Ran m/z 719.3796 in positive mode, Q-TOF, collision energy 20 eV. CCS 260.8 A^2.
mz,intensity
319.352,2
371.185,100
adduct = [2M+Na]+
neutral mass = 348.1950
formula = C21H24N4O
fragments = 371.185 C21H24N4NaO+
